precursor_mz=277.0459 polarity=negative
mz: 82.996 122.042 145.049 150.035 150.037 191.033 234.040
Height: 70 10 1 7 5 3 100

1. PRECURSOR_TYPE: [M-H]-
2. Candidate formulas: C11H5F3N6 (+1.4 ppm), C13H11FN2O2S (+2.3 ppm), C12H13ClF2O3 (+3.8 ppm); 48 CHNOPSFCl formulas within 10 ppm
3. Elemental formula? C13H11FN2O2S
4. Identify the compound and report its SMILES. NC(=O)C(NC(=O)c1ccsc1)c1ccc(F)cc1
5. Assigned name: 2-(4-fluorophenyl)-2-[(thiophen-3-yl)formamido]acetamide
6. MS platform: Bruker timsTOF Pro 2
7. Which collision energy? 20/40/60 eV combined
8. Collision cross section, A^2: 161.2
